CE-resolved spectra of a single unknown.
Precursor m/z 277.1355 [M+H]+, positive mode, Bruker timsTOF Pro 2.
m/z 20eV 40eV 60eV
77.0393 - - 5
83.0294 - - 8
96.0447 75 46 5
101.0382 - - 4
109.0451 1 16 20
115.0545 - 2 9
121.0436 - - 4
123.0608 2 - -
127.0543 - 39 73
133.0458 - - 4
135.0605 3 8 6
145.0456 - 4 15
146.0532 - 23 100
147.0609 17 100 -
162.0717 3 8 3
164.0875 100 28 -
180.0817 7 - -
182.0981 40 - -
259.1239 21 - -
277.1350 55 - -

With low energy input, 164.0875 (C10H11FN+) is the prominent product ion; with high energy input, 146.0532 (C10H7F+) is.
Formula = C15H17FN2O2
Smiles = Cc1oncc1CN1CC(O)CC1c1ccc(F)cc1
